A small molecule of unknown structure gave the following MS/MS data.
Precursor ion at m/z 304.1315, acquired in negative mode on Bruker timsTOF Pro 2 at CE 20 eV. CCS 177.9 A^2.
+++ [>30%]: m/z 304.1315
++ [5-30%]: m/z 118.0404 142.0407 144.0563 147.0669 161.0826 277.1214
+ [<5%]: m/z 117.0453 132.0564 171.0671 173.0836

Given [M-H]-, one obtains M = 304.1315 + 1.0073 = 305.1388 Da.
My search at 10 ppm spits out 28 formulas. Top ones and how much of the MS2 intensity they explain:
C16H15N7 -0.4 ppm, 100%
C15H19N3O4 +4.0 ppm, 100%
C15H20ClN5 -6.4 ppm, 100%
Fragment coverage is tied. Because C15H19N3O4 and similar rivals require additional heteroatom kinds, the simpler C16H15N7 is chosen (-0.4 ppm; RDBE 13).
Proposed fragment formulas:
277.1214 C15H13N6-, loss of hydrogen cyanide (CHN)
161.0826 C8H9N4-, loss of C8H5N3
147.0669 C7H7N4-, loss of C9H7N3
144.0563 C8H6N3-, loss of C8H8N4
118.0404 C6H4N3-, loss of C10H10N4
Bond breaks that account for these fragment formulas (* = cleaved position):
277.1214 *c1cccnc1NC1CN(c2nccn3nc(C)cc23)C1
147.0669 *N(*)c1nccn2nc(C)cc12
118.0404 *Nc1ncccc1C#N
It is 2-[(1-{2-methylpyrazolo[1,5-a]pyrazin-4-yl}azetidin-3-yl)amino]pyridine-3-carbonitrile, C16H15N7; SMILES string Cc1cc2c(N3CC(Nc4ncccc4C#N)C3)nccn2n1.
